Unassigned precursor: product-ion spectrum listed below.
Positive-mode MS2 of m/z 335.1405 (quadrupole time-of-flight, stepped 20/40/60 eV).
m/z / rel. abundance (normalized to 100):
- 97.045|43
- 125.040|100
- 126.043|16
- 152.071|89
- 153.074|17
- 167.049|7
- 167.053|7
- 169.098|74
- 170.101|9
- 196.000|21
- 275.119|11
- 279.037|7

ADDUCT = [M+H]+
FORMULA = C17H19FN2O4
SMILES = o1nc(C(=O)NC(CC(=O)O)c2ccc(F)cc2)cc1C(C)(C)C
